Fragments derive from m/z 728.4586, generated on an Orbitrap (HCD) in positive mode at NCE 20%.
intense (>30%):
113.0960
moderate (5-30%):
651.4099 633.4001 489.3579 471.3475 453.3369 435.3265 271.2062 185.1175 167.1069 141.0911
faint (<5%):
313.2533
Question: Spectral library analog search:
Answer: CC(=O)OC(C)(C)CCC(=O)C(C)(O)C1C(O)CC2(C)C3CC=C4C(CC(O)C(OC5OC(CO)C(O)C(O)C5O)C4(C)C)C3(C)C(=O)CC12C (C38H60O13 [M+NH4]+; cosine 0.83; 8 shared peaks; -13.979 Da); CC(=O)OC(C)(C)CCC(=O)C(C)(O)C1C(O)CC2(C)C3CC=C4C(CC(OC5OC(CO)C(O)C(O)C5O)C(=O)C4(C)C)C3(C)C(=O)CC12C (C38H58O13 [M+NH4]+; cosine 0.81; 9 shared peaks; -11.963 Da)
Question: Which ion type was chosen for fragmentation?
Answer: [M+NH4]+
Question: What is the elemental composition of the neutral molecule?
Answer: C38H62O12
Question: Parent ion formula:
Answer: C38H66NO12+
Question: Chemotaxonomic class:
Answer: Steroids and steroid derivatives / Steroidal glycosides
Question: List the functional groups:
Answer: ester; ketone; alcohol; glycoside; steroid-type tetracycle
Question: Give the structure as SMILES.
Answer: CC(=O)OC1CC2(C)C3CC=C4C(CC(OC5OC(CO)C(O)C(O)C5O)C(O)C4(C)C)C3(C)CCC2(C)C1C(C)(O)C(=O)CCC(C)(C)O
